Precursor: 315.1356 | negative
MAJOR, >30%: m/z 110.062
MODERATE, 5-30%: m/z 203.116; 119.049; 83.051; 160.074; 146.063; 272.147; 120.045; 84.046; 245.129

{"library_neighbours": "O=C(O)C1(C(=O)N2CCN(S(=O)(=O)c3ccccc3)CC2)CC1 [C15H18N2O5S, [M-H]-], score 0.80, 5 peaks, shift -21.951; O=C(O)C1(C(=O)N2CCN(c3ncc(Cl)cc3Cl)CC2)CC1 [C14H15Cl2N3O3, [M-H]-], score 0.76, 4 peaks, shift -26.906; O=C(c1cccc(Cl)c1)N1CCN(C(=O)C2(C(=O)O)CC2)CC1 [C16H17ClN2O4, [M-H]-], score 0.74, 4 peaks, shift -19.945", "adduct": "[M-H]-", "neutral_mass": "316.1423", "formula": "C17H20N2O4", "smiles": "O=C(O)c1cccc(C(=O)N2CCCN(C(=O)C3CC3)CC2)c1", "name": "3-(4-cyclopropanecarbonyl-1,4-diazepane-1-carbonyl)benzoic acid", "instrument": "Bruker timsTOF Pro 2", "collision_energy": "40 eV"}
